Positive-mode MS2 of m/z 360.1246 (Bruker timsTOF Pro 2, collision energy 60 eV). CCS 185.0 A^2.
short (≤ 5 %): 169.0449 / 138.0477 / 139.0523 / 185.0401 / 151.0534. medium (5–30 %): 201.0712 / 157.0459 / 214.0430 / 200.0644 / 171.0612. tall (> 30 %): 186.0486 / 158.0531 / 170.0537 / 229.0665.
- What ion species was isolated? [M+H]+
- Which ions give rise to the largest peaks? 229.0665 C14H10FO2+; 214.0430 C13H7FO2+; 201.0712 C13H10FO+; 200.0644 C13H9FO+; 186.0486 C12H7FO+; 170.0537 C12H7F+; 158.0531 C11H7F+; 157.0459 C11H6F+
- Composition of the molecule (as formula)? C19H18FNO5
- Compute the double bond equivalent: 11
- What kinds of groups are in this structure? carboxylic acid; amide; methoxy; benzene ring; morpholine; aryl fluoride
- Putative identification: 4-{3-fluoro-4'-methoxy-[1,1'-biphenyl]-4-carbonyl}morpholine-2-carboxylic acid
- What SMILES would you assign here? COc1ccc(-c2ccc(C(=O)N3CCOC(C(=O)O)C3)c(F)c2)cc1
